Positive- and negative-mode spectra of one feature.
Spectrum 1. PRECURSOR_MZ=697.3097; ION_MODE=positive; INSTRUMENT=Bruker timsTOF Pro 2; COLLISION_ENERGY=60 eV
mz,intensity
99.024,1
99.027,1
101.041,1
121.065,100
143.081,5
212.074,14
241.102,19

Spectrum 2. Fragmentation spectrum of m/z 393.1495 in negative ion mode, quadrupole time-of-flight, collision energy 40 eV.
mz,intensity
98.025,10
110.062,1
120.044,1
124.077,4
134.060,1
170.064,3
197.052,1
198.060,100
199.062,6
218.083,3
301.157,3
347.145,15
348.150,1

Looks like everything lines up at 348.1512 from 697.3097 as [2M+H]+, 348.1513 from 393.1495 as [M+HCOO]- neutral.
FORMULA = C18H24N2O3S
FRAGMENTS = from the [M+HCOO]- precursor, 347.145 C18H23N2O3S-; 301.157 C17H21N2O3-; 198.060 C9H12NO2S-; 124.077 C7H10NO-; 98.025 C4H4NO2-
SMILES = COc1ccc(CN2CC(C(=O)NC3CCSCC3)CC2=O)cc1
